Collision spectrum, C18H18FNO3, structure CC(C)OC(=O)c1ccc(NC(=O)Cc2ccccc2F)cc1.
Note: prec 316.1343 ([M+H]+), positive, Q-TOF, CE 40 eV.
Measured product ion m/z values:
[77.0386,15]
[94.0655,100]
[109.0453,85]
[120.0446,8]
[138.0552,8]
[230.0979,5]
[256.0774,3]
[274.0871,8]
CCS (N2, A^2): 181.7
